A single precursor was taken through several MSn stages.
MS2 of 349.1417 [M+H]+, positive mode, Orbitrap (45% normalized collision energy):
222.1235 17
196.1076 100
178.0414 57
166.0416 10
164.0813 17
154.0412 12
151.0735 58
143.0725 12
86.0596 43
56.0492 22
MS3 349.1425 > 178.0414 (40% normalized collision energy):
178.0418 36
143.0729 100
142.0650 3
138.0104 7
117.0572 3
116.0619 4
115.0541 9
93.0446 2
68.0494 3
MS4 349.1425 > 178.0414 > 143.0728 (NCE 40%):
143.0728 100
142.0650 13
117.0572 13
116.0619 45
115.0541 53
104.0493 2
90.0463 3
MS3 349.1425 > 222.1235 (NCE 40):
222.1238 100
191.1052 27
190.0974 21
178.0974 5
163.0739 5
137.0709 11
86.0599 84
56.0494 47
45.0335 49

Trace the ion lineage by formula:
C17H22ClN4O2+ -(C7H13N3O2)-> C10H9ClN+ -(Cl)-> C10H9N+
C17H22ClN4O2+ -(C6H6ClN)-> C11H16N3O2+
1. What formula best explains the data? C17H21ClN4O2
2. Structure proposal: COCc1nc(OC)cc(N2CCN(c3cccc(Cl)c3)CC2)n1
